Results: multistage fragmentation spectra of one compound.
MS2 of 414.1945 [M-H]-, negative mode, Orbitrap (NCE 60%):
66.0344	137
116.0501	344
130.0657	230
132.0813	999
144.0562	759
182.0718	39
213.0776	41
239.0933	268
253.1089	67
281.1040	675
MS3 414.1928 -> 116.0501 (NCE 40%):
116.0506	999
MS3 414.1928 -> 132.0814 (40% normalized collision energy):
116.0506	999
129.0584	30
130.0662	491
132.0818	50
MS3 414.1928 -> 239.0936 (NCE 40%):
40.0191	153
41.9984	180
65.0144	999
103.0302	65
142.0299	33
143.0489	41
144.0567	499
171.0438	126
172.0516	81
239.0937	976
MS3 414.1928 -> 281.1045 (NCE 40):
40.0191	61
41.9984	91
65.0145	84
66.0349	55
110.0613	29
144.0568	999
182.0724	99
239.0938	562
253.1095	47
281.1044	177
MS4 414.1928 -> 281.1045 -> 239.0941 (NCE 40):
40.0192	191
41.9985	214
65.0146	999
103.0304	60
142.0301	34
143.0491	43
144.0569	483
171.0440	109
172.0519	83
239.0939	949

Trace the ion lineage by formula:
C24H24N5O2- -(C16H18N4O2)-> C8H6N-
C24H24N5O2- -(C15H14N4O2)-> C9H10N-
C24H24N5O2- -(C11H13NO)-> C13H11N4O-
C24H24N5O2- -(C9H11N)-> C15H13N4O2- -(C2H2O)-> C13H11N4O-
Formula: C24H25N5O2
Structure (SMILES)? n1ccc(-c2cc(C(=O)N3CCC(C(=O)N4c5ccccc5CC4C)CC3)[nH]n2)cc1
Best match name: 2-METHYL-1-{1-[5-(PYRIDIN-4-YL)-1H-PYRAZOLE-3-CARBONYL]PIPERIDINE-4-CARBONYL}-2,3-DIHYDRO-1H-INDOLE
